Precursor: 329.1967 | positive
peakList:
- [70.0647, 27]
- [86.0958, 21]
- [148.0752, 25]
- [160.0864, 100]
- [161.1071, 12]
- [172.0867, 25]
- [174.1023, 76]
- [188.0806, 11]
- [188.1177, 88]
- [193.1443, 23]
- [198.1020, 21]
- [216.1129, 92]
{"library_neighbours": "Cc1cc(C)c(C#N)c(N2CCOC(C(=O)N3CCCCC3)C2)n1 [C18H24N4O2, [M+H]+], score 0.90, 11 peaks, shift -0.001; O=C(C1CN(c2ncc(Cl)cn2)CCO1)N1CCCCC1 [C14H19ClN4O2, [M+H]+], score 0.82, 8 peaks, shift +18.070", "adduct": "[M+H]+", "candidate_formulas": "C13H25ClN8 (+1.1 ppm), C18H24N4O2 (-1.5 ppm), C15H30F2O3S (+3.2 ppm); 16 CHNOPSFCl formulas within 5 ppm", "formula": "C18H24N4O2", "fragments": "216.1129 C12H14N3O+; 193.1443 C10H17N4+; 161.1071 C10H13N2+; 160.0864 C9H10N3+; 70.0647 C4H8N+", "smiles": "O=C(NCCCc1ccccc1)Nc1cnn(C2CCOCC2)c1", "instrument": "Orbitrap ID-X", "collision_energy": "NCE 60"}
